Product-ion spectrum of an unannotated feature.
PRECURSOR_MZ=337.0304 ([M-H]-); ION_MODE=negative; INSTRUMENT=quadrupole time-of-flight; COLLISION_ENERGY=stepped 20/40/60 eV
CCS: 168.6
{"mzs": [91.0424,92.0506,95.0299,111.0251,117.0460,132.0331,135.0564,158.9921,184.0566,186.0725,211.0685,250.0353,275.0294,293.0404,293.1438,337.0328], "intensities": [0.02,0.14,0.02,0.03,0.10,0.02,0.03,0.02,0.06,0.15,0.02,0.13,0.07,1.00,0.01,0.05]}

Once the [M-H]- adduct is accounted for, M = 337.0304 + 1.0073 = 338.0377 Da.
124 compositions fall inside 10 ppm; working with C14H11FN2O5S (+1.2 ppm; RDBE 10).
Observed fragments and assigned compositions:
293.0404 C13H10FN2O3S-, loss of carbon dioxide (CO2)
275.0294 C13H8FN2O2S-, loss of CH2O3
250.0353 C12H9FNO2S-, loss of C2HNO3
117.0460 C7H5N2-, loss of C7H5FO5S
92.0506 C6H6N-, loss of C8H4FNO5S
Proposed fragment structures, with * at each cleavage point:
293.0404 *c1ccc(S(=O)(=O)Nc2ccccc2C(N)=O)cc1F
250.0353 *c1ccc(S(=O)(=O)Nc2ccccc2*)cc1F
92.0506 *Nc1ccccc1*
Verdict: O=S(=O)(Nc1ccccc1C(N)=O)c1ccc(C(=O)O)c(F)c1 (formula C14H11FN2O5S).
